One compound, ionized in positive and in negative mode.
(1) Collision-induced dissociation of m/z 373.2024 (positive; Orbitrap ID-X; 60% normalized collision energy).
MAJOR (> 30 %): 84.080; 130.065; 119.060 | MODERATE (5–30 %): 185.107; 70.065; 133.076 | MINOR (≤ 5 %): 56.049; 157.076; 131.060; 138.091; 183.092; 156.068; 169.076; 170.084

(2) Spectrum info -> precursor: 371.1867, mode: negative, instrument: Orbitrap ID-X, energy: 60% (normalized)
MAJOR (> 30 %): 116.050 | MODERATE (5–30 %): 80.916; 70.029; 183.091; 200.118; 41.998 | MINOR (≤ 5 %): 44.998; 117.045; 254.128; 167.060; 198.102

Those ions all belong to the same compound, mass 372.1951 from 373.2024 as [M+H]+, 372.1940 from 371.1867 as [M-H]-.
Question: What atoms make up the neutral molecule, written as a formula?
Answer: C23H24N4O
Question: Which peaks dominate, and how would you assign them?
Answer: from the [M+H]+ precursor, 185.107 C12H13N2+, 130.065 C9H8N+, 119.060 C7H7N2+, 84.080 C5H10N+, 70.065 C4H8N+
Question: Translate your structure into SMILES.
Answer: O=C(CCn1ccc2ccccc21)N1CCCCC1c1nc2ccccc2[nH]1
